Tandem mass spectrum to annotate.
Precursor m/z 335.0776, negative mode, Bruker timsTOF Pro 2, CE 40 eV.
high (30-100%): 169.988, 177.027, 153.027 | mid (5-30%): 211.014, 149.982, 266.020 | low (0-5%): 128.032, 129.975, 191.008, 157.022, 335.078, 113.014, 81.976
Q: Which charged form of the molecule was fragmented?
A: [M-H]-
Q: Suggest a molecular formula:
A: C15H14F2N4OS
Q: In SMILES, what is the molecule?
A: CC(C)(C#N)CNC(=O)c1csc(Nc2cc(F)cc(F)c2)n1
